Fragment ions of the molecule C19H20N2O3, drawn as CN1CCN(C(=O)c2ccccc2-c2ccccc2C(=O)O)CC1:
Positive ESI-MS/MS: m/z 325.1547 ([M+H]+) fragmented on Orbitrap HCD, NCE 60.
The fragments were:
strong (>30%): 181.064 [C13H9O+] 153.070 [C12H9+]
medium (5-30%): 152.062 [C12H8+] 127.086 [C6H11N2O+] 99.091 [C5H11N2+] 98.083 [C5H10N2+] 85.076 [C4H9N2+] 70.028 [C3H4NO+]
weak (<5%): 101.107 [C5H13N2+] 84.068 [C4H8N2+] 82.065 [C5H8N+] 70.065 [C4H8N+] 68.049 [C4H6N+] 58.065 [C3H8N+] 56.049 [C3H6N+] 42.034 [C2H4N+]
